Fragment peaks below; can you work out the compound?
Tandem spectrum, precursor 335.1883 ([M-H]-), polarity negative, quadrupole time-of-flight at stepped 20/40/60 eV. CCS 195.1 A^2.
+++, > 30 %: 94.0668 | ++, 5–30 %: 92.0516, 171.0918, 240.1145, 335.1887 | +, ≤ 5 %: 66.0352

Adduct [M-H]- -> M = 335.1883 + 1.0073 = 336.1956 Da
Of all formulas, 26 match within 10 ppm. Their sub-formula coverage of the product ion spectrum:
C20H24N4O +1.7 ppm, 100%
C10H22F2N10O +2.9 ppm, 100%
C18H29N2O2P -3.2 ppm, 100%
C12H28N6O3S +3.6 ppm, 100%
C13H21FN10 +6.3 ppm, 100%
Fragment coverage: C20H24N4O equals C13H21FN10. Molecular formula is C20H24N4O (+1.7 ppm, RDBE 11).
Reading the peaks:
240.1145 C14H14N3O-, loss of C6H9N
171.0918 C11H11N2-, loss of C9H12N2O
94.0668 C6H8N-, loss of C14H15N3O
92.0516 C6H6N-, loss of C14H17N3O
66.0352 C4H4N-, loss of C16H19N3O
Putative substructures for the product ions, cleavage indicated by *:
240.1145 *C(=O)NC(C)c1ccc(-n2nc(C)cc2C)cc1
171.0918 *c1ccc(-n2nc(C)cc2C)cc1
94.0668 *C1(C#N)CCCC1
92.0516 *C1(C#N)CCCC1
Correct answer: c1cc(C(C)NC(=O)C2(C#N)CCCC2)ccc1-n1nc(C)cc1C with formula C20H24N4O
Stereochemistry: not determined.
